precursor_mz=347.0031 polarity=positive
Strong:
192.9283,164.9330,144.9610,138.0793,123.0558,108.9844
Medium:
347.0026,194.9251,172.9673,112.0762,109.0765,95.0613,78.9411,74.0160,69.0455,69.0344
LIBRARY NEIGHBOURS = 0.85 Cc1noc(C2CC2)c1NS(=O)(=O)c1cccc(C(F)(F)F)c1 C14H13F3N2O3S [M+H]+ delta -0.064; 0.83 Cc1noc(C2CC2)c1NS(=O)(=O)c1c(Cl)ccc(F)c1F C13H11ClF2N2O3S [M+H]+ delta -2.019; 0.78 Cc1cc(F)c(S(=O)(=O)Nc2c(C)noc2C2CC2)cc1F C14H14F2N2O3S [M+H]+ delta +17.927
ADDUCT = [M+H]+
CANDIDATE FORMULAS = C13H12Cl2N2O3S (+3.6 ppm), C14H5Cl2FN6 (+6.2 ppm), C10H10Cl2F2N2O5 (+6.8 ppm); 138 CHNOPSFCl formulas within 10 ppm
FORMULA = C13H12Cl2N2O3S
FRAGMENTS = 192.9283 C6H3Cl2OS+, 164.9330 C5H3Cl2S+, 144.9610 C6H3Cl2+, 138.0793 C7H10N2O+, 123.0558 C6H7N2O+, 109.0765 C6H9N2+, 108.9844 C6H2Cl+, 69.0455 C3H5N2+
SMILES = Cc1noc(C2CC2)c1NS(=O)(=O)c1cccc(Cl)c1Cl
NAME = 2,3-dichloro-N-(5-cyclopropyl-3-methyl-1,2-oxazol-4-yl)benzene-1-sulfonamide
INSTRUMENT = Bruker timsTOF Pro 2
COLLISION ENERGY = 20/40/60 eV combined
